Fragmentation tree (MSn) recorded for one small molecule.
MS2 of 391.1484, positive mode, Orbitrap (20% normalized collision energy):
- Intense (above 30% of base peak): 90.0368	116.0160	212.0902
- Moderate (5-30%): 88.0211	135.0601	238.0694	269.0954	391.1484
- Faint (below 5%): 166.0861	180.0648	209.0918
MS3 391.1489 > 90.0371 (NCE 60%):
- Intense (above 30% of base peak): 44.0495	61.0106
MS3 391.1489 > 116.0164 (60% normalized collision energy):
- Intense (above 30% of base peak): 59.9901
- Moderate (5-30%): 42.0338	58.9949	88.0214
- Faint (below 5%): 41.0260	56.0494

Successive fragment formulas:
C20H24FN2O3S+ -(C17H16FNO3)-> C3H8NS+
C20H24FN2O3S+ -(C16H18FNO2)-> C4H6NOS+
{"adduct": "[M+H]+", "formula": "C20H23FN2O3S", "smiles": "COc1ccc(NC(=O)N2CCSC(c3ccccc3F)CC2)cc1OC"}
